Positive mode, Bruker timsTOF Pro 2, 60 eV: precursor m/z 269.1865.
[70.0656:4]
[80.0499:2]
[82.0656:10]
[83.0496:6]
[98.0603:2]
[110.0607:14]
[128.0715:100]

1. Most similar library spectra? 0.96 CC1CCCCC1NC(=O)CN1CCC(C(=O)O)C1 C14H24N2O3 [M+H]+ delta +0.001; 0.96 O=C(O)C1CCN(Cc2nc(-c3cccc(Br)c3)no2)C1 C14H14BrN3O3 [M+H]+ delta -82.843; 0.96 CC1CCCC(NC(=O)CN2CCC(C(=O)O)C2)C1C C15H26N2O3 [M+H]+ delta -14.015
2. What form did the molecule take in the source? [M+H]+
3. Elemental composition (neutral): C14H24N2O3
4. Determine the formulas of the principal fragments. 128.0715 C6H10NO2+; 110.0607 C6H8NO+; 83.0496 C5H7O+; 82.0656 C5H8N+; 70.0656 C4H8N+
5. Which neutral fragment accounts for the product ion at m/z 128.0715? C8H15NO
6. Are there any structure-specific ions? 70.0656 = pyrrolinium (proline/pyrrolidine immonium)
7. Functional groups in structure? carboxylic acid; amide; tertiary amine; pyrrolidine
8. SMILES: CN(C(=O)CN1CCC(C(=O)O)C1)C1CCCCC1
